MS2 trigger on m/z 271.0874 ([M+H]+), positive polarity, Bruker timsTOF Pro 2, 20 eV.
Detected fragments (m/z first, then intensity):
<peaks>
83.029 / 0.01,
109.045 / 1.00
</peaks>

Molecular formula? C15H11FN2O2
In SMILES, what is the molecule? Fc1ccc(COc2ccccc2-c2nnco2)cc1
